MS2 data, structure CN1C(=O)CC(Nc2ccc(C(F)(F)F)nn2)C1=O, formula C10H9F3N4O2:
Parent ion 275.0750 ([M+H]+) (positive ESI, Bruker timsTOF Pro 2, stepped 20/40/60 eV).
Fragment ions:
112.040 <100>  216.039 <83>  164.044 <78>  275.076 <71>  190.060 <35>  188.044 <19>  84.045 <16>  116.031 <13>  247.081 <12>  174.028 <12>  144.038 <11>  244.033 <6>  89.020 <5>  68.995 <4>  168.037 <3>  83.013 <2>
CCS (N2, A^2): 155.9
